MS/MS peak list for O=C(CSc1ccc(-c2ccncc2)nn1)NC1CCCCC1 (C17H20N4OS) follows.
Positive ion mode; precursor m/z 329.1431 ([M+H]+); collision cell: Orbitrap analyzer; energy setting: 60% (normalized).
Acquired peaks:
Intense (30-100%): [202.0433]
Moderate (5-30%): [104.0490, 143.0727, 171.0789, 175.0323, 204.0589, 230.0382]
Faint (0-5%): [55.0539, 117.0570, 130.0652, 131.0600, 160.0211, 169.0636, 173.0301, 174.0374, 174.0658, 190.0434]
